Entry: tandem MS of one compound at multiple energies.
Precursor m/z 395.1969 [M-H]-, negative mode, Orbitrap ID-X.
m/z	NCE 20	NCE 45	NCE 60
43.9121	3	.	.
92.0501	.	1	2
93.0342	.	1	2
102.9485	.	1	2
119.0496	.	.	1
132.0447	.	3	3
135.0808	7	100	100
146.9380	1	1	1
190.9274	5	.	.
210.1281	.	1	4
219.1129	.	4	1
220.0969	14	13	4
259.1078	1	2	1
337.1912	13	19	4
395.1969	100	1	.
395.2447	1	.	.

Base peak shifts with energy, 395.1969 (C23H27N2O4-) first, then 135.0808 (C9H11O-) at the top of the ramp.
Question: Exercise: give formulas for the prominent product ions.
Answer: 337.1912 C21H25N2O2-, 135.0808 C9H11O-
Question: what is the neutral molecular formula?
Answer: C23H28N2O4
Question: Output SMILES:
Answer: CC(C)c1ccccc1OCC(=O)Nc1ccc(C(=O)NCC2CCCO2)cc1
